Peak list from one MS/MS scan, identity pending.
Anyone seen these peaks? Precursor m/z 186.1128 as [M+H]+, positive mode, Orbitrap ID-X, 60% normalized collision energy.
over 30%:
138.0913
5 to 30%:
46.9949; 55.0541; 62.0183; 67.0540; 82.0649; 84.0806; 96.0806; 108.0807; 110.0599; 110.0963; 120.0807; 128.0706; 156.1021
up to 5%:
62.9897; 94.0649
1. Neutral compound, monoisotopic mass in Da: 185.1052
2. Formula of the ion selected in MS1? C9H16NO3+
3. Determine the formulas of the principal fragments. 138.0913 C8H12NO+, 128.0706 C6H10NO2+, 82.0649 C5H8N+
4. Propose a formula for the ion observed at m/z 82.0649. C5H8N+
5. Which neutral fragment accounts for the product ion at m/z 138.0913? CH4O2
6. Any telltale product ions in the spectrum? 84.0806 = tetrahydropyridinium (piperidine type)
7. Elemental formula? C9H15NO3
8. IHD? 3
9. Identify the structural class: Quinuclidones
10. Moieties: ketone, alcohol, tertiary amine, piperidine
11. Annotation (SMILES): O=C1C2CCN(CC2)C1(CO)CO
12. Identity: prima-1
